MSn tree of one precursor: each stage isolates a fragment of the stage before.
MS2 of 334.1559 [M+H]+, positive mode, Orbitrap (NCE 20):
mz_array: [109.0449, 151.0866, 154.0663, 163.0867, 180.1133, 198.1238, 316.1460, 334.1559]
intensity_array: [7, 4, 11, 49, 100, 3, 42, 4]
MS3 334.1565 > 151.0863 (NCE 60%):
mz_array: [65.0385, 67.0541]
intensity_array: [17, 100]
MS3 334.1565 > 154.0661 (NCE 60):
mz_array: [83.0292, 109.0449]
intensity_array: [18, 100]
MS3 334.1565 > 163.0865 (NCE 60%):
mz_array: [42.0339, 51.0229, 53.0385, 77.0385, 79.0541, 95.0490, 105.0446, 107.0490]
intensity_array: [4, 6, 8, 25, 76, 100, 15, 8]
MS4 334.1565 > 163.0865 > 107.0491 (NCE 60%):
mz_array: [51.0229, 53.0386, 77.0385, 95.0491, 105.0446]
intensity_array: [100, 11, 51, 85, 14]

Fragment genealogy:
C17H21FN3O3+ -(C9H10FNO2)-> C8H11N2O+
C17H21FN3O3+ -(C9H12N2O2)-> C8H9FNO+
C17H21FN3O3+ -(C8H10FNO2)-> C9H11N2O+ -(C2H4N2)-> C7H7O+
{"formula": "C17H20FN3O3", "smiles": "c1(C)noc(C2CC(O)C(CNC(=O)Cc3ccc(F)cc3)C2)n1"}
